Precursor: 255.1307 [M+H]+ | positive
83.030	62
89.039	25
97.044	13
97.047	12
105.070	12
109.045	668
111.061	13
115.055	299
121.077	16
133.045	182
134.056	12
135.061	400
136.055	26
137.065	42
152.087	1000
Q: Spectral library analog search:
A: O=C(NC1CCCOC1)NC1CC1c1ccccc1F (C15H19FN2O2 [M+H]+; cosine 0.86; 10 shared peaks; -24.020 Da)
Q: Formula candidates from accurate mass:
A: C13H16F2N2O (+1.4 ppm), C10H17F3N2O2 (-3.1 ppm), C7H18N4O6 (+3.1 ppm); 15 CHNOPSFCl formulas within 10 ppm
Q: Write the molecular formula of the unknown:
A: C13H16F2N2O
Q: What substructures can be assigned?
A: urea; benzene ring; aryl fluoride
Q: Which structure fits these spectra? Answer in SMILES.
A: c1c(F)cccc1C1CC1NC(=O)NCCCF
Q: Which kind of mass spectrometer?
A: Bruker timsTOF Pro 2
Q: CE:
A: 20/40/60 eV combined
Q: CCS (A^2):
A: 231.6
